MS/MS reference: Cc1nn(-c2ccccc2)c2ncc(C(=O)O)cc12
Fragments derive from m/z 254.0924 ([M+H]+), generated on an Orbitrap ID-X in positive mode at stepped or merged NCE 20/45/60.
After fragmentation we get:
254.092 : 100, 237.066 : 32, 209.071 : 17, 168.068 : 10, 169.076 : 9, 193.076 : 8, 191.060 : 8, 210.103 : 5, 208.087 : 4, 167.060 : 4, 140.049 : 4, 115.054 : 3, 192.068 : 3, 63.023 : 3, 185.071 : 3, 226.098 : 2
